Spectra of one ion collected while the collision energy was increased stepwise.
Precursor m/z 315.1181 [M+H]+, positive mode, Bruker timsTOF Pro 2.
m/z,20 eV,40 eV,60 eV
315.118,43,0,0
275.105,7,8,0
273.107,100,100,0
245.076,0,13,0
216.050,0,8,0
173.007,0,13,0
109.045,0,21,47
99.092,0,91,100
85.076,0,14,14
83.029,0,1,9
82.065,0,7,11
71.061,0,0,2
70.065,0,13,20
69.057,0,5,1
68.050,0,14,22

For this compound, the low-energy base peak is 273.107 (C12H18FN2O2S+) and the high-energy base peak is 99.092 (C5H11N2+).
{"fragments": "273.107 C12H18FN2O2S+; 245.076 C10H14FN2O2S+; 173.007 C7H6FO2S+; 109.045 C7H6F+; 99.092 C5H11N2+; 85.076 C4H9N2+; 82.065 C5H8N+; 70.065 C4H8N+", "formula": "C14H19FN2O3S", "smiles": "CC(=O)N1CCCN(S(=O)(=O)c2cc(F)ccc2C)CC1"}
